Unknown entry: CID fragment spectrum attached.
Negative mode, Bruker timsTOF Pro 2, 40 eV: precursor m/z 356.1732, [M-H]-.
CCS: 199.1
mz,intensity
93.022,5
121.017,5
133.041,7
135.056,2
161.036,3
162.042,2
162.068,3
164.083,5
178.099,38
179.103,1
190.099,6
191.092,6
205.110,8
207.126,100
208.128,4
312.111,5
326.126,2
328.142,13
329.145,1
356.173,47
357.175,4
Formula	C18H23N5O3
Smiles	C1(c2cc(O)nc(N(C)C)n2)CCN(C(=O)c2ccc(OCC)nc2)C1
